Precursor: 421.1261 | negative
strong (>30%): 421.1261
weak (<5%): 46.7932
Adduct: [M-H]-. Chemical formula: C20H26N2O4S2. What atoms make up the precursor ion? C20H25N2O4S2-. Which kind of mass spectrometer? Orbitrap ID-X. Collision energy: NCE 20%.
